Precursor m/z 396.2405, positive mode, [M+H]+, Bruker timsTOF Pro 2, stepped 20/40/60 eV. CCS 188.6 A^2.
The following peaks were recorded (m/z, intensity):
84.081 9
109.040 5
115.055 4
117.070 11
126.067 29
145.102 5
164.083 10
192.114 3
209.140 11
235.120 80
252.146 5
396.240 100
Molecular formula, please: C22H29N5O2. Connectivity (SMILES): COc1ccnc(NC2CCN(C(=O)NCC3(c4ccccc4C)CC3)CC2)n1. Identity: 4-[(4-methoxypyrimidin-2-yl)amino]-N-{[1-(2-methylphenyl)cyclopropyl]methyl}piperidine-1-carboxamide.
